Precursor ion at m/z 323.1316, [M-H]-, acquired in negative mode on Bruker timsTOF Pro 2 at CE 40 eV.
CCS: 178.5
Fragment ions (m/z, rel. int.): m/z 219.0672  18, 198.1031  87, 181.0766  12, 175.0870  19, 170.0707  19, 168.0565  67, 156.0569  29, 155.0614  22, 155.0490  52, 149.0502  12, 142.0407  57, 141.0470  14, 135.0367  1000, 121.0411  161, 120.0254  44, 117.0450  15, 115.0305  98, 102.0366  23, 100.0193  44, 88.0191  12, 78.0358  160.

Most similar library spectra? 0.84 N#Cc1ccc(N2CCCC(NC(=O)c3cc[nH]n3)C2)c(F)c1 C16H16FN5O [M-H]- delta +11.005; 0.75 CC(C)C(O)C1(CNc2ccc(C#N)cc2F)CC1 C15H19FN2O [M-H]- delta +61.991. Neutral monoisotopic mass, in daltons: 324.1386. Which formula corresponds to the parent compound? C18H17FN4O. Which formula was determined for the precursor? C18H16FN4O-. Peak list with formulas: 198.1031 C12H12N3-, 168.0565 C10H6N3-, 142.0407 C8H4N3-, 135.0367 C7H4FN2-, 121.0411 C6H5N2O-, 120.0254 C7H3FN-, 115.0305 C7H3N2-, 100.0193 C7H2N-. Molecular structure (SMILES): N#Cc1ccc(N2CCCC(NC(=O)c3cccnc3)C2)c(F)c1.
